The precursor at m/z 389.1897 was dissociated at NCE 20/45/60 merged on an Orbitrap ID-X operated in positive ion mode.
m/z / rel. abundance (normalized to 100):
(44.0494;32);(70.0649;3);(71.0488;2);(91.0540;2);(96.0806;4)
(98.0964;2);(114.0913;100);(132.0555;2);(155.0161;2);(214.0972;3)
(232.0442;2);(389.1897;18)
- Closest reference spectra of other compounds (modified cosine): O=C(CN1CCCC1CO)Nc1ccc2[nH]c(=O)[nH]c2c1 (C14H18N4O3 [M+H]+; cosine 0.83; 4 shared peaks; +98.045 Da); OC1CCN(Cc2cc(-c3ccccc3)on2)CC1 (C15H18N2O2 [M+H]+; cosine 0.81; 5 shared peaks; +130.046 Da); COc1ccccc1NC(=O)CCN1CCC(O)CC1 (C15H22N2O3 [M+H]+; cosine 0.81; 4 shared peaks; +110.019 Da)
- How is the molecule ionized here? [M+H]+
- Possible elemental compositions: C21H28N2O3S (+0.9 ppm), C11H26F2N8O3S (+2.0 ppm), C15H30F2N2O5S (-5.0 ppm); 49 CHNOPSFCl formulas within 5 ppm
- Formula: C21H28N2O3S
- PRECURSOR_FORMULA: C21H29N2O3S+
- Interpreted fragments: 114.0913 C6H12NO+, 96.0806 C6H10N+, 44.0494 C2H6N+
- Substructures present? alcohol; tertiary amine; sulfonamide; benzene ring; piperidine
- Which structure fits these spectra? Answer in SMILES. Cc1ccc(S(=O)(=O)NC(CCN2CCC(O)CC2)c2ccccc2)cc1
